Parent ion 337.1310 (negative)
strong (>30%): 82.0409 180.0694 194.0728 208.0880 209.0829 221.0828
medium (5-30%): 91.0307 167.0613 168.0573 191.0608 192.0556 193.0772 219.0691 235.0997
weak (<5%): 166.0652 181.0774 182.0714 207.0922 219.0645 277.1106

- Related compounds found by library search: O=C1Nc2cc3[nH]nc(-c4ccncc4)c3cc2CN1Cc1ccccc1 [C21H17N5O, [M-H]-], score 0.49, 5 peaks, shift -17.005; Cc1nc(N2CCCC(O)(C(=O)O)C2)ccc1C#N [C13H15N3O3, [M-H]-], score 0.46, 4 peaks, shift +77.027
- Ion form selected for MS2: [M-H]-
- Candidate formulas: C18H18N4O3 (+1.1 ppm), C15H22ClF3N2O (+3.0 ppm), C17H22O7 (+5.1 ppm), C15H24F2O4S (+5.7 ppm), C13H24FN2O5P (-7.1 ppm); 56 CHNOPSFCl formulas within 10 ppm
- Which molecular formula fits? C18H18N4O3
- Which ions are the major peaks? 235.0997 C14H11N4-, 221.0828 C13H9N4-, 209.0829 C12H9N4-, 208.0880 C13H10N3-, 194.0728 C12H8N3-
- Which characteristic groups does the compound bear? carboxylic acid, methoxy, benzene ring, pyrrolidine, pyrazole, pyrimidine
- Resolved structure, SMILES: C1CN(c2cc(-c3ccccc3)nc3ccnn23)CC1(OC)C(=O)O
- MS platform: Bruker timsTOF Pro 2
- Collision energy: 60 eV
- Collision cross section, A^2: 189.0
